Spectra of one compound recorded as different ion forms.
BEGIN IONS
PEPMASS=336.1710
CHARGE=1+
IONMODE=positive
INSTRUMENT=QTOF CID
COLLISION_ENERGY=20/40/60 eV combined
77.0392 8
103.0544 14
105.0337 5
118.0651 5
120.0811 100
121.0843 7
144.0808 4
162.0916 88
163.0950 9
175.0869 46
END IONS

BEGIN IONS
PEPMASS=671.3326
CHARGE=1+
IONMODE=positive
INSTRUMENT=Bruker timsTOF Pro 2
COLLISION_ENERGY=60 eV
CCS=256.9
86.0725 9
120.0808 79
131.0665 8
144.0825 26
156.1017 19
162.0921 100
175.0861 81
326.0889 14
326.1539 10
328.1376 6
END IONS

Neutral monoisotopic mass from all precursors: 335.1637 from 336.1710 as [M+H]+; 335.1627 from 671.3326 as [2M+H]+.
Determine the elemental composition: C20H21N3O2. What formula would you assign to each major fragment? from the [2M+H]+ precursor, 175.0861 C10H11N2O+, 162.0921 C10H12NO+, 144.0825 C10H10N+, 120.0808 C8H10N+. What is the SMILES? c1ccc(C(C)NCc2cc(-c3ccccc3)on2)cc1NC(C)=O.
